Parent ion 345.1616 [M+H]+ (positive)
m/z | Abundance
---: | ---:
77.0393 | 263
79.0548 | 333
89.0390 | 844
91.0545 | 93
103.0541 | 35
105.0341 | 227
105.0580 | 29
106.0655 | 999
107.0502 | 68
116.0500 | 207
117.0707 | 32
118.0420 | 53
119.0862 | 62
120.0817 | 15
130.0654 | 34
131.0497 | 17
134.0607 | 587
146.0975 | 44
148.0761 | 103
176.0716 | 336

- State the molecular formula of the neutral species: C19H21FN2O3
- Peak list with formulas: 148.0761 C9H10NO+, 116.0500 C8H6N+, 106.0655 C7H8N+, 91.0545 C7H7+, 89.0390 C7H5+
- Notes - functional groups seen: amide; benzene ring; aryl fluoride
- Inferred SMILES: CC(=O)NCc1ccc(C(=O)NCC(C)Oc2ccccc2F)cc1
- Instrument: Bruker timsTOF Pro 2
- CE: 60 eV
- CCS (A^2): 186.6
